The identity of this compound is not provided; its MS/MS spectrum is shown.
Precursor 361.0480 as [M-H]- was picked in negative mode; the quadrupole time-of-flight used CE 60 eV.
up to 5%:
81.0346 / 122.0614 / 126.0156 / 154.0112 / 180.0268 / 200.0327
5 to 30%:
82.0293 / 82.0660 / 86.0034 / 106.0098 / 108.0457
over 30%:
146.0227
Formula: C14H13F3N2O4S
Smiles: Cc1cc(CS(=O)(=O)C(C)C(=O)Nc2ccc(F)c(F)c2F)no1
Name: 2-[(5-methyl-1,2-oxazol-3-yl)methanesulfonyl]-N-(2,3,4-trifluorophenyl)propanamide
